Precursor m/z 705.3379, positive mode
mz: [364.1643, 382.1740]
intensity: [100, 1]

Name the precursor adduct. [2M+Na]+. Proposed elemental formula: C19H23N3O3. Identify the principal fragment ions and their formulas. 364.1643 C19H23N3NaO3+. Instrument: Bruker timsTOF Pro 2. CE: 40 eV. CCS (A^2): 274.4.
